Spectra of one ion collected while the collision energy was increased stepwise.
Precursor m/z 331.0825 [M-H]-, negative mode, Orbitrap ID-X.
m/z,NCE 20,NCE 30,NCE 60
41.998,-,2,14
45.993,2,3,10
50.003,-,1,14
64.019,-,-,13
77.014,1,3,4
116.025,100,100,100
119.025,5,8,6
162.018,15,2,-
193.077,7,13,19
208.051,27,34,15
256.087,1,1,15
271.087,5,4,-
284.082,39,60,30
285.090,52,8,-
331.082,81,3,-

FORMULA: C18H12N4O3
SMILES: O=[N+]([O-])c1ccc(Nc2ccccc2-c2ccccc2)c2nonc12
NAME: 10074-G5
